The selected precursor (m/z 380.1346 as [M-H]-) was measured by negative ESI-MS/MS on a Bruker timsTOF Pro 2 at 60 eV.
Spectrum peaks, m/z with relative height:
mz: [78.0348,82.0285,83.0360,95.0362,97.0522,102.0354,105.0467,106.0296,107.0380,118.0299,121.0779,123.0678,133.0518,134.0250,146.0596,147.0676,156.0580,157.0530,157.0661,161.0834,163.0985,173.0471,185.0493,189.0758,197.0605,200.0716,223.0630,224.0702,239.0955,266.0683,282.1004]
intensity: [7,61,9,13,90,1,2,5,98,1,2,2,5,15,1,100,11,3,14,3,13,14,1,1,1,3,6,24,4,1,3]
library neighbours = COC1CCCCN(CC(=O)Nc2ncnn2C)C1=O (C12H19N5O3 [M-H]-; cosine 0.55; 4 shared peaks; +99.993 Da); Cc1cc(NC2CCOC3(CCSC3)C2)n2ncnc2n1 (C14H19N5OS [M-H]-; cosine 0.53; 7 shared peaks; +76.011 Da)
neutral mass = 381.1413
formula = C17H18F3N5O2
smiles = C1(C)=C(C(=O)Nc2ccc(OCC(F)(F)F)cc2)C(C)n2ncnc2N1C
